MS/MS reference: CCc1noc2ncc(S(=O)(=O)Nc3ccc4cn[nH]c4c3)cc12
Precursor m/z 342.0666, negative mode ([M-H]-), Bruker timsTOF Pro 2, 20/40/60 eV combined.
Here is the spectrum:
HIGH at m/z 249.0661, 342.0668 [C15H12N5O3S-].
MID at m/z 132.0571 [C7H6N3-], 147.0567 [C8H7N2O-], 158.0367, 181.0527, 193.0528, 220.0556, 221.0465, 234.0432, 248.0579.
LOW at m/z 89.0151 [C5HN2-], 104.0512, 120.0458, 130.0410 [C7H4N3-], 144.0202, 209.0473, 211.0185 [C8H7N2O3S-], 222.0547, 278.1040.
